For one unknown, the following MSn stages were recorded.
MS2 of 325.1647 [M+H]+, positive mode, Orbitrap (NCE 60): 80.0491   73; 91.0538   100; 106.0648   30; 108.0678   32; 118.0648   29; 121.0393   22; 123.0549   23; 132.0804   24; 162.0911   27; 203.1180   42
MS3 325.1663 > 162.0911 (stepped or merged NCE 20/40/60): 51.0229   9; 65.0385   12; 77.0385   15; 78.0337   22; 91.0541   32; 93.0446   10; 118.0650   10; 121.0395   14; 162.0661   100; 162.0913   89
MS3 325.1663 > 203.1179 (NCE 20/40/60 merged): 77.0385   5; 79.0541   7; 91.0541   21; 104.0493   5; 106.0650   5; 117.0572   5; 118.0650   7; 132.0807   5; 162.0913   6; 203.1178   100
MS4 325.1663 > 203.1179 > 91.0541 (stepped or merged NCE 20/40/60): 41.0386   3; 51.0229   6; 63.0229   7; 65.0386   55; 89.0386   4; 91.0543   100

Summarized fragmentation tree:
C18H21N4O2+ -(C8H9N3O)-> C10H12NO+
C18H21N4O2+ -(C6H6N2O)-> C12H15N2O+
1. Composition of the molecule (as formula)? C18H20N4O2
2. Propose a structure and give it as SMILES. C1CN(c2ccc(C(C)=NNC(=O)c3cccnc3)cc2)CCO1
